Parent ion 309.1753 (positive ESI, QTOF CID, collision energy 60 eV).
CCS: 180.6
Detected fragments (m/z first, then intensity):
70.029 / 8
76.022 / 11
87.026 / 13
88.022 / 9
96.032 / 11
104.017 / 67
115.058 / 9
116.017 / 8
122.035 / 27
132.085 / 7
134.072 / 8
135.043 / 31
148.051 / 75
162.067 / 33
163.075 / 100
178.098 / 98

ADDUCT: [M+H]+
PRECURSOR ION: C15H25N4OS+
FRAGMENTS: 178.098 C9H12N3O+, 163.075 C8H9N3O+, 162.067 C8H8N3O+, 148.051 C7H6N3O+, 104.017 C3H6NOS+
FORMULA: C15H24N4OS
SMILES: C1CSCCN(C(=O)Nc2ccc(C(C)(C)C)nn2)C1C
